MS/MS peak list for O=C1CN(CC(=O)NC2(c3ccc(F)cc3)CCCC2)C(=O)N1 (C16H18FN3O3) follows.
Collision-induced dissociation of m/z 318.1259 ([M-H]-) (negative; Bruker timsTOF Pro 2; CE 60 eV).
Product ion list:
70.0301:0.16 "C3H4NO-";
95.0248:0.15 "C4H3N2O-";
97.0043:1.00 "C3HN2O2-";
97.0072:0.25;
109.0453:0.13 "C7H6F-";
111.0176:0.14;
111.0206:0.24
Collision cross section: 174.3
